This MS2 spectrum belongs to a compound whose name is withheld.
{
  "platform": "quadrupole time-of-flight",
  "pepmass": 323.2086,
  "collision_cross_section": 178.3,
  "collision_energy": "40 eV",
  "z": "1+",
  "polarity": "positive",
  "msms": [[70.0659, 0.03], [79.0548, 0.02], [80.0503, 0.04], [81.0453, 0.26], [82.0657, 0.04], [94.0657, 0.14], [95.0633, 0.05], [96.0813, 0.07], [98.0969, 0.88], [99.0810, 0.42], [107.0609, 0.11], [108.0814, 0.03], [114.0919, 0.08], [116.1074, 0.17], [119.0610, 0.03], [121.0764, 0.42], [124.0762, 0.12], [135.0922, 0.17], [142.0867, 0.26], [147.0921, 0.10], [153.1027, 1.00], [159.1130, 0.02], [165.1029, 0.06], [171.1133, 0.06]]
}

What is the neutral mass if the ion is [M+H]+? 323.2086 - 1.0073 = 322.2013 Da.
Considering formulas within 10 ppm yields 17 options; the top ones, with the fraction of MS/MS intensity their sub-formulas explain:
C9H26N10OS +0.5 ppm, 72%
C16H26N4O3 +2.6 ppm, 99%
C10H27N8O2P +5.8 ppm, 80%
C9H23FN10O2 +7.4 ppm, 80%
C21H26N2O -9.9 ppm, 91%
In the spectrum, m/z 142.0867 is attributed to C7H12NO2+ from C16H26N4O3, which C21H26N2O cannot reproduce.
Top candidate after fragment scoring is C16H26N4O3 at +2.6 ppm with RDBE 6.
Working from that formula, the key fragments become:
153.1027 C8H13N2O+, loss of C8H14N2O2
121.0764 C7H9N2+, loss of C9H18N2O3
99.0810 C6H11O+, loss of C10H16N4O2
98.0969 C6H12N+, loss of C10H15N3O3
81.0453 C4H5N2+, loss of C12H22N2O3
These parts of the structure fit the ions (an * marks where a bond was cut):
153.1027 *C1CCCOC1c1cn[nH]c1
98.0969 *C1CCCN(*)C1C
81.0453 *C(*)c1cn[nH]c1
Pretty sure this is CC1C(O)CCCN1C(=O)NCC1CCCOC1c1cn[nH]c1 - formula checks out as C16H26N4O3.
